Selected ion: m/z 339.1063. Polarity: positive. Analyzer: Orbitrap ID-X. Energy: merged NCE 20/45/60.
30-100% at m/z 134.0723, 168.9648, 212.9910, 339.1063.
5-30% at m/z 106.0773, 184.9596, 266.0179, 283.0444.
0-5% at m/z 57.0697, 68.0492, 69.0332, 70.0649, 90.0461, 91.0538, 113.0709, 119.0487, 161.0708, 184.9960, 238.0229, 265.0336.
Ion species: [M+H]+. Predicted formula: C16H23BrN2O. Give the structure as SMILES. CCOc1ccc(Br)cc1CNC1CN2CCC1CC2. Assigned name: N-(5-bromo-2-ethoxybenzyl)-1-azabicyclo[2.2.2]octan-3-amine.
